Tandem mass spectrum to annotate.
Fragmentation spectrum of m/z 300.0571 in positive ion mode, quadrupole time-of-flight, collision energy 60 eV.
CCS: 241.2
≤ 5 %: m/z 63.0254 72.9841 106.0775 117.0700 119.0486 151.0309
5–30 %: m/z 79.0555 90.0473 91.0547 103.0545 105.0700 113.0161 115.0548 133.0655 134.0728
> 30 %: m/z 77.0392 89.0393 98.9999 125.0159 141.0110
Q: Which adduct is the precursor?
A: [M+H]+
Q: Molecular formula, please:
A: C12H14ClN3O2S
Q: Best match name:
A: 4-[(2-chloro-6-ethoxyphenyl)methyl]-3-methanesulfinyl-4H-1,2,4-triazole
Q: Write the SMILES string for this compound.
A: CCOc1cccc(Cl)c1Cn1cnnc1S(C)=O
